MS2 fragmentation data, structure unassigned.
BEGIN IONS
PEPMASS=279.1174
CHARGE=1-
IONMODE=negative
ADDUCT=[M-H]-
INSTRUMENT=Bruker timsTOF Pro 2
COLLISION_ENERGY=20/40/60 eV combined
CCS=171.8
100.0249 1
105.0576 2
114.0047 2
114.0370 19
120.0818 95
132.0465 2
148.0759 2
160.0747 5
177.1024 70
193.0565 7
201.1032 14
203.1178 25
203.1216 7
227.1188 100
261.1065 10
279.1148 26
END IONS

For [M-H]- the neutral molecule weighs 279.1174 + 1.0073 = 280.1247.
Filtering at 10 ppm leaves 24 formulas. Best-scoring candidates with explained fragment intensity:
C14H20N2O2S +0.5 ppm, 99%
C9H21ClN6S +3.5 ppm, 95%
C9H15F3N6O -4.5 ppm, 93%
C7H17FN8OS +6.0 ppm, 100%
Parsimony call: C14H20N2O2S (+0.5 ppm, RDBE 6) beats C7H17FN8OS, which covers the fragments equally but needs more heteroatom kinds.
Interpretation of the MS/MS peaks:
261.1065 C14H17N2OS-, loss of water (H2O)
203.1178 C12H15N2O-, loss of C2H4OS
201.1032 C12H13N2O-, loss of C2H6OS
177.1024 C10H13N2O-, loss of C4H6OS
160.0747 C10H10NO-, loss of C4H9NOS
120.0818 C8H10N-, loss of C6H9NO2S
114.0370 C5H8NS-, loss of C9H11NO2
Likely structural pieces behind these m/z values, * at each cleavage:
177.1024 *N(*)CC(=O)Nc1cccc(CC)c1
160.0747 *CC(=O)Nc1cccc(CC)c1
120.0818 *Nc1cccc(CC)c1
Hence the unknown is CCc1cccc(NC(=O)CN2CCS(=O)CC2)c1, corresponding to C14H20N2O2S.
